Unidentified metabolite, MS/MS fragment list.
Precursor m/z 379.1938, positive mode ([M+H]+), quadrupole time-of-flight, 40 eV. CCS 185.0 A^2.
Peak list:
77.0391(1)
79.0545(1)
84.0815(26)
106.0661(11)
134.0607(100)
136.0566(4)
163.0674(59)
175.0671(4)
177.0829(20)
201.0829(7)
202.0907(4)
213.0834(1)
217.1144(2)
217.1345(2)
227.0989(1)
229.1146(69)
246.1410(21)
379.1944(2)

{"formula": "C22H23FN4O", "groups": "amide; benzene ring; pyridine; piperidine; imidazole; aryl fluoride", "smiles": "C1(c2ncc(-c3cccc(F)c3)[nH]2)CCCCN1C(=O)Cc1ccc(C)nc1"}
